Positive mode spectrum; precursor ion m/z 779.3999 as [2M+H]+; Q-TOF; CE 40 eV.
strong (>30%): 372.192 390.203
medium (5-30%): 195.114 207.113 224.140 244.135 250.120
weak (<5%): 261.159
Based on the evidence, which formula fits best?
C20H27N3O5
Which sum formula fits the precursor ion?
C40H55N6O10+
In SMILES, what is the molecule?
C1CCc2c(coc2C(=O)N2CCC(O)(CNC(=O)C3CCNC3=O)CC2)C1
